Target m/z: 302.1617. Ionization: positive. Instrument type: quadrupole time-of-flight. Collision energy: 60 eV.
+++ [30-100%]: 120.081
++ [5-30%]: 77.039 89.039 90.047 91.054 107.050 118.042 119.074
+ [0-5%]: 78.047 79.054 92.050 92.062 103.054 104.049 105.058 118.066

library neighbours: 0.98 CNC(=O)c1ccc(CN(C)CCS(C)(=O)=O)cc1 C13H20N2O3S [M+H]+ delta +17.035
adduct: [M+H]+
formula: C15H19N5O2
groups: amide, benzene ring
smiles: CCCc1nc(C(N)=O)nn1Cc1ccc(C(=O)NC)cc1
name: 1-{[4-(methylcarbamoyl)phenyl]methyl}-5-propyl-1H-1,2,4-triazole-3-carboxamide
